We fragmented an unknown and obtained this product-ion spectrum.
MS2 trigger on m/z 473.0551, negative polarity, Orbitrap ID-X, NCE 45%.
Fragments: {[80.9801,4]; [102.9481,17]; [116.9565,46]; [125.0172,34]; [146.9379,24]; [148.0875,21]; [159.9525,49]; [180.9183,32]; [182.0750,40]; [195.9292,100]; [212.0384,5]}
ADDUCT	[M-H]-
PRECURSOR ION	C18H22ClN4O3S3-
FRAGMENTS	195.9292 C4H3ClNO2S2-; 182.0750 C8H12N3S-; 180.9183 C4H2ClO2S2-; 159.9525 C4H2NO2S2-; 116.9565 C4H2ClS-
FORMULA	C18H23ClN4O3S3
RDBE	9
CLASS	Piperidinecarboxylic acids and derivatives
SMILES	CCN1CCc2nc(NC(=O)C3CCN(S(=O)(=O)c4ccc(Cl)s4)CC3)sc2C1
